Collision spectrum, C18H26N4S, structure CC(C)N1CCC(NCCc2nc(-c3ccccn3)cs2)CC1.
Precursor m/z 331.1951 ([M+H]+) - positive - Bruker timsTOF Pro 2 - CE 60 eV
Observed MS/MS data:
189.047/8.0 = C10H9N2S+
177.048/34.0 = C9H9N2S+
136.022/100.0 = C7H6NS+
126.128/10.8 = C8H16N+
109.010/4.0
104.050/2.5
98.097/24.9 = C6H12N+
92.050/9.5 = C6H6N+
84.081/16.1 = C5H10N+
82.065/3.2 = C5H8N+
78.034/5.5 = C5H4N+
CCS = 172.0
